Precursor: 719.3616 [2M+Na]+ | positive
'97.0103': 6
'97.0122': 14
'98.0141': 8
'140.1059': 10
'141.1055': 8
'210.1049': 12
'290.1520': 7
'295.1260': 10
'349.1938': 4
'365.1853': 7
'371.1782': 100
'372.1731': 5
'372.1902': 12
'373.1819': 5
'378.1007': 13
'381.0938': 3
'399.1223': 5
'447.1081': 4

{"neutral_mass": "348.1871", "formula": "C19H28N2O2S", "precursor_ion": "C38H56N4NaO4S2+", "fragments": "140.1059 C8H14NO+; 97.0103 C5H5S+", "groups": "amide; thiophene", "smiles": "CC(=O)NC1CCC(NC(=O)c2csc(C3CCCCC3)c2)CC1", "instrument": "Bruker timsTOF Pro 2", "collision_energy": "60 eV", "ccs": "278.3"}
